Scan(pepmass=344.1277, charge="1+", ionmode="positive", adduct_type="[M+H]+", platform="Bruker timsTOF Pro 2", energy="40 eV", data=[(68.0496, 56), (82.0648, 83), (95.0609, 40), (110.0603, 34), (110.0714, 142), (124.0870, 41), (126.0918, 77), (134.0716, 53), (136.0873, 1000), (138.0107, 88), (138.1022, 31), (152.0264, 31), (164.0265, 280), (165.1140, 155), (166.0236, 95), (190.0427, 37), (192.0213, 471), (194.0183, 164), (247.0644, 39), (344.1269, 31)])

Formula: C17H18ClN5O
Groups: secondary amine, benzene ring, aryl chloride
Smiles: Cc1nc2n(n1)CC(NCc1cc(-c3ccc(Cl)cc3)no1)CC2
